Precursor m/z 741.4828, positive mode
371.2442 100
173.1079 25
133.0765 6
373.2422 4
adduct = [2M+H]+
formula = C21H30N4O2
smiles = CCC(CC)N1CC(C(=O)NC(C)(C)c2nc3ccccc3n2C)CC1=O
name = N-[2-(1-methyl-1H-1,3-benzodiazol-2-yl)propan-2-yl]-5-oxo-1-(pentan-3-yl)pyrrolidine-3-carboxamide
instrument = Bruker timsTOF Pro 2
collision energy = 20/40/60 eV combined
ccs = 269.8
